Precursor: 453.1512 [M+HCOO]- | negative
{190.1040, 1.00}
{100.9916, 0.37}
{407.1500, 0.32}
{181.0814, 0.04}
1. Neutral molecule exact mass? 408.1528
2. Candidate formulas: C20H23ClF2N4O (+0.4 ppm), C14H21N10O3P (-1.4 ppm), C20H25F5OS (-4.0 ppm); 166 CHNOPSFCl formulas within 10 ppm
3. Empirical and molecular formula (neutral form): C20H23ClF2N4O
4. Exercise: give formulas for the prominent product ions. 190.1040 C12H13FN-; 100.9916 C3H2ClN2-
5. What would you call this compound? 3-(4-chloro-1H-pyrazol-1-yl)-N-{[1-(2,3-difluorophenyl)cyclopentyl]methyl}pyrrolidine-1-carboxamide
6. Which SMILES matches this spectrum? O=C(NCC1(c2cccc(F)c2F)CCCC1)N1CCC(n2cc(Cl)cn2)C1
7. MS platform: Bruker timsTOF Pro 2
8. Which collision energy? 20 eV
9. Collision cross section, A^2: 199.4
